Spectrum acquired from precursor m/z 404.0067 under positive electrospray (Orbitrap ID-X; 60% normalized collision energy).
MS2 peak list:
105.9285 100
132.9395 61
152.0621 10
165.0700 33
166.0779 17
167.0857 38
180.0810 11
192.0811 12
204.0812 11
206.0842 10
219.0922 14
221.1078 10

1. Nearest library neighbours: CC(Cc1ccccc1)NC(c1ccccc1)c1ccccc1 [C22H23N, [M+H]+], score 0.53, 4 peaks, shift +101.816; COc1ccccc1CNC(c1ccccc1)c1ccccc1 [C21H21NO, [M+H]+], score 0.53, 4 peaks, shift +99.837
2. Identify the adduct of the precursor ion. [M+H]+
3. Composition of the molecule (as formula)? C17H14BrN3O2S
4. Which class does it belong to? Azoles / Triazoles
5. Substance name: Lesinurad
6. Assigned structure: O=C(O)CSc1nnc(Br)n1-c1ccc(C2CC2)c2ccccc12
